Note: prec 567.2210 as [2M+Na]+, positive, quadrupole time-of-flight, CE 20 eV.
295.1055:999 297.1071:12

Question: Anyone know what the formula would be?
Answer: C15H16N2O3
Question: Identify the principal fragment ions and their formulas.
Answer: 295.1055 C15H16N2NaO3+
